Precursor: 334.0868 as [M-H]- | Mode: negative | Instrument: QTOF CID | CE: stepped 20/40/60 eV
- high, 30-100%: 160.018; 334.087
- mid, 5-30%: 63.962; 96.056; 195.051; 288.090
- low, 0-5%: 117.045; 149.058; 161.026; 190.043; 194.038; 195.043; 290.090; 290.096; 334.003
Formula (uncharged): C15H17N3O4S. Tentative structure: Cn1cc(NS(=O)(=O)c2cc(C(=O)O)cc3c2CCCC3)cn1.
